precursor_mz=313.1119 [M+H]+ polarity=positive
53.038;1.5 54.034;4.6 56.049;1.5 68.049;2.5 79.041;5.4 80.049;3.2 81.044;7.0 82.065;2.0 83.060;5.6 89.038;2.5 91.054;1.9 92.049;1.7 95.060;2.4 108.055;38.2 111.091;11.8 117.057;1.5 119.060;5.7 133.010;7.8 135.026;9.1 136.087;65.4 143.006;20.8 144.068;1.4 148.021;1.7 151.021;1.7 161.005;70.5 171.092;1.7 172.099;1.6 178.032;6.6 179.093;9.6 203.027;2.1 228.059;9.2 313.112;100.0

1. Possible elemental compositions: C16H16N4OS (+0.5 ppm), C14H18FN2O3P (+2.3 ppm), C13H23ClFO3P (-3.6 ppm); 24 CHNOPSFCl formulas within 5 ppm
2. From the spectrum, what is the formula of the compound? C16H16N4OS
3. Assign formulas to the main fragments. 179.093 C8H11N4O+; 161.005 C9H5OS+; 136.087 C7H10N3+; 111.091 C6H11N2+; 108.055 C5H6N3+
4. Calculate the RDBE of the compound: 11
5. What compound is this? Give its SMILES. CCn1ncc(C=NNC(=O)c2csc3ccccc23)c1C
6. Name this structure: N'-[(E)-(1-ethyl-5-methyl-1H-pyrazol-4-yl)methylidene]-1-benzothiophene-3-carbohydrazide
7. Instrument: Orbitrap ID-X
8. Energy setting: stepped or merged NCE 20/30/60
